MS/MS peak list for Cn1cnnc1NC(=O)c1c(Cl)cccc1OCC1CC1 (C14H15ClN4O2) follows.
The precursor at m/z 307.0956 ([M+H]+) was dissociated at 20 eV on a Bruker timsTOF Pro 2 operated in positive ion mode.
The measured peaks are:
DOMINANT, above 30% of base peak	99.067 / 125.046 / 153.114 / 154.990 / 209.037 / 253.049 / 307.096
INTERMEDIATE, 5-30%	166.990 / 167.026 / 181.042 / 229.073 / 236.022
